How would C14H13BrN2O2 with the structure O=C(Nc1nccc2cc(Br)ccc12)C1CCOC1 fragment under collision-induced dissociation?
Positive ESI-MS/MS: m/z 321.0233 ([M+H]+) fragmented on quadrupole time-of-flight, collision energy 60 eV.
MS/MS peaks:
(127.042 41%) C9H5N+|(129.058 4%) C9H7N+|(144.069 15%) C9H8N2+|(155.061 5%) C10H7N2+|(156.069 7%) C10H8N2+|(205.961 100%) C9H5BrN+|(222.987 30%) C9H8BrN2+|(234.987 2%) C10H8BrN2+
